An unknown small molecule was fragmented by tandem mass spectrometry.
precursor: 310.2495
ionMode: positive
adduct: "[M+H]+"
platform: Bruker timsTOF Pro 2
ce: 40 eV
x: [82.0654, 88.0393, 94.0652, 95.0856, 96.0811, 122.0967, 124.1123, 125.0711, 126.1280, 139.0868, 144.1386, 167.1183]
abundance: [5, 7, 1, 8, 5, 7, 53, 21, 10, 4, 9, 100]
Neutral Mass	309.2416
Precursor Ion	C17H32N3O2+
Fragments	167.1183 C9H15N2O+, 125.0711 C6H9N2O+, 124.1123 C8H14N+
Formula	C17H31N3O2
Rdbe	4
Groups	alcohol, tertiary amine, urea, piperidine
Smiles	C=CCN1CCC(NC(=O)N(C)CC2CCCCC2O)CC1
